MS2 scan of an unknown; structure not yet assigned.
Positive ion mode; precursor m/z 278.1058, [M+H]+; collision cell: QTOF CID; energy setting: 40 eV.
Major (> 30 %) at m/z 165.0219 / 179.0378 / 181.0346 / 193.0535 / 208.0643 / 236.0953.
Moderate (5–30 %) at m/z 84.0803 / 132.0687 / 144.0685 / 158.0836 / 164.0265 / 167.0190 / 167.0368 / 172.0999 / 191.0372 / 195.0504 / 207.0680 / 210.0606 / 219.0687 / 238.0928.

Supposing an [M+H]+ ion, M works out to 278.1058 - 1.0073 = 277.0985 Da.
Of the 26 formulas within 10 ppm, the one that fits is C14H16ClN3O (+1.2 ppm, RDBE 8).
Candidate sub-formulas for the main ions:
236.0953 C12H15ClN3+, loss of ketene (C2H2O)
208.0643 C10H11ClN3+, loss of C4H6O
193.0535 C10H10ClN2+, loss of C4H7NO
179.0378 C9H8ClN2+, loss of C5H9NO
167.0368 C8H8ClN2+, loss of C6H9NO
165.0219 C8H6ClN2+, loss of C6H11NO
164.0265 C9H7ClN+, loss of C5H10N2O
144.0685 C9H8N2+, loss of C5H9ClNO
84.0803 C5H10N+, loss of C9H7ClN2O
Verdict: CC(=O)N1CCCN(c2cc(Cl)ccc2C#N)CC1 (formula C14H16ClN3O).
